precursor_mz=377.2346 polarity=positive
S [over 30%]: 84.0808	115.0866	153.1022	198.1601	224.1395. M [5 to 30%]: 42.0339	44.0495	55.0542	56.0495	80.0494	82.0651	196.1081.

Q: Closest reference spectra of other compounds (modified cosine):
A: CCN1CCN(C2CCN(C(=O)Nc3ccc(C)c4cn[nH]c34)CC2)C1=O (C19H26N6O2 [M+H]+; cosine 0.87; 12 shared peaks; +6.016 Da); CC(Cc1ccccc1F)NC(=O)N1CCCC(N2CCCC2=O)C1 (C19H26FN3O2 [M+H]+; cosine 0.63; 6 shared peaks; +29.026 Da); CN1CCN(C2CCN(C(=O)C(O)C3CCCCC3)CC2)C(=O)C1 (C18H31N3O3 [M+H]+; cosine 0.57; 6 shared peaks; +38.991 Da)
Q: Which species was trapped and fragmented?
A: [M+H]+
Q: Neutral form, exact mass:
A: 376.2275
Q: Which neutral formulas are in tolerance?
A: C20H29FN4O2 (-0.3 ppm), C11H31F2N8O2P (-0.6 ppm), C15H32F4N4S (-2.8 ppm), C15H29F5N4O (+3.1 ppm), C13H26F2N10O (+3.8 ppm); 20 CHNOPSFCl formulas within 5 ppm
Q: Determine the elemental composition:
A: C20H29FN4O2
Q: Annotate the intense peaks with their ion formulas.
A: 224.1395 C11H18N3O2+, 198.1601 C10H20N3O+, 196.1081 C9H14N3O2+, 153.1022 C8H13N2O+, 115.0866 C5H11N2O+, 84.0808 C5H10N+, 55.0542 C4H7+, 44.0495 C2H6N+
Q: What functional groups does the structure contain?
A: urea, benzene ring, piperidine, aryl fluoride
Q: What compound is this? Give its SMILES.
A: CCN1CCN(C2CCN(C(=O)NC(C)Cc3ccccc3F)CC2)C1=O
Q: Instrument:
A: Orbitrap ID-X, MSn scans merged into one pseudo-MS2
Q: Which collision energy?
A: NCE 20/30/40/60 merged
